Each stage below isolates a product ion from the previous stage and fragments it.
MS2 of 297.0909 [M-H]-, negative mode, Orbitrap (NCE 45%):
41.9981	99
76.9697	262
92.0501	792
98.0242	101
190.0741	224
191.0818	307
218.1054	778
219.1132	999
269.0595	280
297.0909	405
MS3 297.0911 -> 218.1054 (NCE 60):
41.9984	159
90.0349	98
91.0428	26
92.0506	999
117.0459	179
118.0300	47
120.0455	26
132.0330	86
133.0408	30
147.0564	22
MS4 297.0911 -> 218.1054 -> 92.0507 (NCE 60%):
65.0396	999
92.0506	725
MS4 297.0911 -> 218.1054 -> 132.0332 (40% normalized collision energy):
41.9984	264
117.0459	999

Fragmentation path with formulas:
C13H17N2O4S- -(CH3O2S)-> C12H14N2O2- -(C6H8NO2)-> C6H6N-
C13H17N2O4S- -(CH3O2S)-> C12H14N2O2- -(C5H10O)-> C7H4N2O-
1. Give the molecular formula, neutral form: C13H18N2O4S
2. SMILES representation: CS(=O)(=O)Nc1ccc(C(=O)NCC2(O)CCC2)cc1
